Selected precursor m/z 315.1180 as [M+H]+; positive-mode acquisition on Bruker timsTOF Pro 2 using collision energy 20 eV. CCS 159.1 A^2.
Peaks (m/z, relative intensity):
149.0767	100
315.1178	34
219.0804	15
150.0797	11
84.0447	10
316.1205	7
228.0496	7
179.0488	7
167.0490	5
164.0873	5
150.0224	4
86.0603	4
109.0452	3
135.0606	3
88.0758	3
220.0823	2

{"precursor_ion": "C14H20FN2O3S+", "formula": "C14H19FN2O3S", "smiles": "O=S(=O)(N1CCOCC1)N1CCCC1c1ccc(F)cc1"}
